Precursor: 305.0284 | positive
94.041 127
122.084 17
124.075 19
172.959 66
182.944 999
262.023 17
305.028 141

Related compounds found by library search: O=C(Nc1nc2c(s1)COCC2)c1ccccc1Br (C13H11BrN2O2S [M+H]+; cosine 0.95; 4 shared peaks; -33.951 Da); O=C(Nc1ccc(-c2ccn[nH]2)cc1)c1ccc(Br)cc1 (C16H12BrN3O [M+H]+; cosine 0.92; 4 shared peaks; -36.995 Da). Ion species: [M+H-H2O]+. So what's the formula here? C14H15BrN2O2. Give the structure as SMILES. Cn1cccc1C(O)CNC(=O)c1ccccc1Br. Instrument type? Orbitrap ID-X. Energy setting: NCE 20/30/60 merged.
